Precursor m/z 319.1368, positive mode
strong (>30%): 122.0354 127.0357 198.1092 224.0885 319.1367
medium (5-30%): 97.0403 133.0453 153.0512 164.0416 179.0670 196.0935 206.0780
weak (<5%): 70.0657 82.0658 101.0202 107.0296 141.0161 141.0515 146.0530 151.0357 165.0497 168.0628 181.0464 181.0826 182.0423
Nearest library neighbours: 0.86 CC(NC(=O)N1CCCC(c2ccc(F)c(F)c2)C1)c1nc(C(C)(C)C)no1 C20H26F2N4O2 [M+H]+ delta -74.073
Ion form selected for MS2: [M+H]+
Candidate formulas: C8H18ClF3N8 (+0.1 ppm), C16H16F2N4O (+1.0 ppm), C15H23FO4S (-1.8 ppm); 49 CHNOPSFCl formulas within 10 ppm
State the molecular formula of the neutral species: C16H16F2N4O
Q: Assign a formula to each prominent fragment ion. 224.0885 C12H12F2NO+, 198.1092 C11H14F2N+, 153.0512 C9H7F2+, 127.0357 C7H5F2+, 122.0354 C5H4N3O+
Q: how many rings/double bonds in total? 10
Groups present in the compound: urea; benzene ring; piperidine; aryl fluoride
Compound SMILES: O=C(Nc1ccnnc1)N1CCCC(c2ccc(F)c(F)c2)C1
Identify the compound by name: 3-(3,4-difluorophenyl)-N-(pyridazin-4-yl)piperidine-1-carboxamide
MS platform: Bruker timsTOF Pro 2
Collision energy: stepped 20/40/60 eV
CCS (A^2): 171.0
